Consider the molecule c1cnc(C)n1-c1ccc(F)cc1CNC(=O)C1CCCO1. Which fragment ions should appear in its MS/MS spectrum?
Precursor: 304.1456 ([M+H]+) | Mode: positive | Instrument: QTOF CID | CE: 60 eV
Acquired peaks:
71.049 14 C4H7O+
75.023 9 C6H3+
77.039 7 C6H5+
95.030 4 C6H4F+
101.039 64
102.035 2
109.045 3 C7H6F+
121.046 77
122.045 17
128.050 47
134.040 3 C8H5FN+
135.049 13 C8H6FN+
146.040 5 C9H5FN+
148.056 100 C9H7FN+
173.052 4 C10H6FN2+
174.059 11 C10H7FN2+
175.067 68 C10H8FN2+
187.067 8 C11H8FN2+
188.074 8 C11H9FN2+
189.083 11 C11H10FN2+
